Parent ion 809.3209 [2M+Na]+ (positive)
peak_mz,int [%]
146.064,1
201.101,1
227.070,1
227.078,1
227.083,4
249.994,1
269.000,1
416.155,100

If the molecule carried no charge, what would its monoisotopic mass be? 393.1664. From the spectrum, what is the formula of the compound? C20H22F3N3O2. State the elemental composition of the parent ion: C40H44F6N6NaO4+. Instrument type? Bruker timsTOF Pro 2. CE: 60 eV. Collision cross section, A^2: 264.9.
